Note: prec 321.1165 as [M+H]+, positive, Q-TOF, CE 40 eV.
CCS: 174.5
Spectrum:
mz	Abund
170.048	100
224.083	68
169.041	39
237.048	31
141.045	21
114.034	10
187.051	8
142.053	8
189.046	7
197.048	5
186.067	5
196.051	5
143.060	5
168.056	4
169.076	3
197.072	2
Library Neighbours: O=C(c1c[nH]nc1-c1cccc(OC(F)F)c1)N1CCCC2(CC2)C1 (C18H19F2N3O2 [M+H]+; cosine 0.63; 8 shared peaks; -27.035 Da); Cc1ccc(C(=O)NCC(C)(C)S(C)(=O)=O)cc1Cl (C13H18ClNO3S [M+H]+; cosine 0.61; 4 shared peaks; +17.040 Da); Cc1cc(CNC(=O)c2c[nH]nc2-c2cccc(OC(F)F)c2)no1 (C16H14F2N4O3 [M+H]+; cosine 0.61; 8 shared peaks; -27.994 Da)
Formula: C15H14F2N4O2
Groups: amide, nitrile, benzene ring, pyrazole
Smiles: CC(C#N)CNC(=O)c1c[nH]nc1-c1cccc(OC(F)F)c1
Name: N-(2-cyano-2-methylethyl)-3-[3-(difluoromethoxy)phenyl]-1H-pyrazole-4-carboxamide
